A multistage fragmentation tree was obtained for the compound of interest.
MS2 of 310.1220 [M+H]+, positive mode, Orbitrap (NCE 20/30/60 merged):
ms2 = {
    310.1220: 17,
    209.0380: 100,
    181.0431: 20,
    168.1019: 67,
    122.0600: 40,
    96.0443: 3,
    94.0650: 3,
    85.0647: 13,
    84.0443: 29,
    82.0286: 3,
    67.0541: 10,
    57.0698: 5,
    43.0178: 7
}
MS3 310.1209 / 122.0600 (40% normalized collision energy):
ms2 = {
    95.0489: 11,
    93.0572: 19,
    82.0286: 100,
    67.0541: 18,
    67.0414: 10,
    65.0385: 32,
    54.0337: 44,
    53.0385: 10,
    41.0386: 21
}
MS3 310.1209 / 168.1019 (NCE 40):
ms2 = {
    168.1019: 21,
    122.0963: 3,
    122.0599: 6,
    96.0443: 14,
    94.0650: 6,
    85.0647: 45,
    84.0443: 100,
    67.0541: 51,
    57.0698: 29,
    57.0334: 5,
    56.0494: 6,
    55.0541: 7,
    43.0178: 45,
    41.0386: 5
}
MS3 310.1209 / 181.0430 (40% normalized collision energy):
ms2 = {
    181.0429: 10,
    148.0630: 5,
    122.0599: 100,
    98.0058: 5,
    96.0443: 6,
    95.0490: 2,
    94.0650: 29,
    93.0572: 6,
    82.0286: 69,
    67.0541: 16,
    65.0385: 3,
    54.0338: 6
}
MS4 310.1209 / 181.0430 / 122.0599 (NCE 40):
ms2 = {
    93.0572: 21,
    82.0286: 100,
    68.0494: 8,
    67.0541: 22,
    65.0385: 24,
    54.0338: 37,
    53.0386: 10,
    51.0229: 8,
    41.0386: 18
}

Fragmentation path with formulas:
C14H20N3O3S+, minus C7H12N2O2S gives C7H8NO+
C14H20N3O3S+, minus C5H6N2OS gives C9H14NO2+
C14H20N3O3S+, minus C6H11NO2 gives C8H9N2OS+, minus CHNS gives C7H8NO+
Q: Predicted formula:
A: C14H19N3O3S
Q: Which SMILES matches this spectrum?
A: Cc1cnc2n(c1=O)C(CC(=O)NCC1CCCO1)CS2
